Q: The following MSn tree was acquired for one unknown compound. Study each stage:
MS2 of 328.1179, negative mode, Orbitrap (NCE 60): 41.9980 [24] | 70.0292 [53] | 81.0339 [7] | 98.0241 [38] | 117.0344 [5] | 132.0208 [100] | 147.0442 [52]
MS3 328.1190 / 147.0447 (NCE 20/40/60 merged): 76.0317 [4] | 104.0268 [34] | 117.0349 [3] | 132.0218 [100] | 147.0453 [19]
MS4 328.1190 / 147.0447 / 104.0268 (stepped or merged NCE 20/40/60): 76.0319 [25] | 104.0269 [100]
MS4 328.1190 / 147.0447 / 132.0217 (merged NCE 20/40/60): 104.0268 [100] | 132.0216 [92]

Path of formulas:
C18H18NO5-, minus C9H11NO3 gives C9H7O2-, minus C2H3O gives C7H4O-
C18H18NO5-, minus C9H11NO3 gives C9H7O2-, minus CH3 gives C8H4O2-
adduct	[M-H]-
formula	C18H19NO5
smiles	o1cccc1CC(C)(O)CNC(=O)c1cc2cccc(OC)c2o1
